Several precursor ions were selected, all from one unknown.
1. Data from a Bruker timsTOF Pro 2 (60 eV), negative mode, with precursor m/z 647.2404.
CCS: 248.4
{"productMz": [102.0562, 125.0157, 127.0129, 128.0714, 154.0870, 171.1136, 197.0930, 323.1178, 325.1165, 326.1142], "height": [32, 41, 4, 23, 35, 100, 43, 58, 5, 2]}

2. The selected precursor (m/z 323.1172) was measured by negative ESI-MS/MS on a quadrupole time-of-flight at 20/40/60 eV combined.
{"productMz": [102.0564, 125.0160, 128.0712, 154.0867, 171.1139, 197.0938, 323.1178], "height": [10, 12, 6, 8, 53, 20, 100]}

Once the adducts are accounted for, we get 324.1238 from 647.2404 as [2M-H]-; 324.1245 from 323.1172 as [M-H]-.
Formula: C16H21ClN2O3
Fragments: from the [M-H]- precursor, 197.0938 C9H13N2O3-; 171.1139 C8H15N2O2-; 154.0867 C8H12NO2-; 125.0160 C7H6Cl-; 102.0564 C4H8NO2-
Smiles: N(CC)(CC(=O)O)C1CC(NC(=O)Cc2ccccc2Cl)C1
